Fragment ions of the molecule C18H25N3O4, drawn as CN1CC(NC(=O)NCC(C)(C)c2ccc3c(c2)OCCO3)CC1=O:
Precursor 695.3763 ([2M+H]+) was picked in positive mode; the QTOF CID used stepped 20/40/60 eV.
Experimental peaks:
(98.061 10) C5H8NO+;(115.088 15) C5H11N2O+;(149.061 2) C9H9O2+;(191.108 16) C12H15O2+;(234.113 6) C13H16NO3+;(251.140 11) C13H19N2O3+;(348.193 100) C18H26N3O4+
CCS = 252.8
